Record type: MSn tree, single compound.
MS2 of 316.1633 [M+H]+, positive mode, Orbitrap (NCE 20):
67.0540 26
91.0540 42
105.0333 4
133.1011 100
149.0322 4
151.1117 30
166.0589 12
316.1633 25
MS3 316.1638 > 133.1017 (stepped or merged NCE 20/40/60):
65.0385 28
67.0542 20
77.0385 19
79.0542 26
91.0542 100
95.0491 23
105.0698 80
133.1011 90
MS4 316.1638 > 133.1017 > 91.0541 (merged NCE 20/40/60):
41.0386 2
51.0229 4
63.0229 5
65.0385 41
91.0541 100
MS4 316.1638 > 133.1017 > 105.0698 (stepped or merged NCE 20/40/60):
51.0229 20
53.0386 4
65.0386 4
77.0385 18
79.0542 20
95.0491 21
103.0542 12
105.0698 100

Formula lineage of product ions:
C15H21F3N3O+ -(C5H8F3N3O)-> C10H13+ -(C3H6)-> C7H7+
C15H21F3N3O+ -(C5H8F3N3O)-> C10H13+ -(C2H4)-> C8H9+
1. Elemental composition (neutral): C15H20F3N3O
2. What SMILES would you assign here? O=C(NCc1ncc(C(F)(F)F)[nH]1)C1CC1C1CCCCC1
